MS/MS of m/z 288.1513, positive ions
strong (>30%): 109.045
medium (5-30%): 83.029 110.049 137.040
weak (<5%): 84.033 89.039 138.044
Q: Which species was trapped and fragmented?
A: [M+H]+
Q: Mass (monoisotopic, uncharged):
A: 287.1434
Q: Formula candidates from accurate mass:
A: C13H19F2N3O2 (-1.8 ppm), C16H18FN3O (+2.2 ppm), C15H23ClFNO (-4.2 ppm), C8H22FN5O3S (+4.5 ppm), C11H21N5O2S (+8.5 ppm); 17 CHNOPSFCl formulas within 10 ppm
Q: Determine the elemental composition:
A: C16H18FN3O
Q: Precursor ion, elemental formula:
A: C16H19FN3O+
Q: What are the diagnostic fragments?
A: 109.045 = fluorobenzyl
Q: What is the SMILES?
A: C1CC(c2ccn[nH]2)CN(C(=O)c2ccc(C)c(F)c2)C1
Q: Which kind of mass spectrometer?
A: Bruker timsTOF Pro 2
Q: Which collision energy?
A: 60 eV
Q: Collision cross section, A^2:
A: 165.1
